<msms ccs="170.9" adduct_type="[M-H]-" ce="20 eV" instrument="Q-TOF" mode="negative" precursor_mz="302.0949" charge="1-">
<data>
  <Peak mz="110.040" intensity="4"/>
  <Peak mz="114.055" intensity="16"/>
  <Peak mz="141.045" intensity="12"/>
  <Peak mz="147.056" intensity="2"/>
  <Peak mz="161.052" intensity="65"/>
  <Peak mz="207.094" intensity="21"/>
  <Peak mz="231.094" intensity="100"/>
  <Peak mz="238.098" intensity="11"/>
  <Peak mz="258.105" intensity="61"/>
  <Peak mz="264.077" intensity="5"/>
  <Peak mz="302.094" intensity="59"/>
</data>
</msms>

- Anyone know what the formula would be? C15H14FN3O3
- Functional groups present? carboxylic acid; amide; benzene ring; pyrrolidine; pyrazole; aryl fluoride
- Write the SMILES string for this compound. O=C(O)C1CCCN1C(=O)c1cnn(-c2ccccc2F)c1
- Chemical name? (2S)-1-[1-(2-fluorophenyl)-1H-pyrazole-4-carbonyl]pyrrolidine-2-carboxylic acid
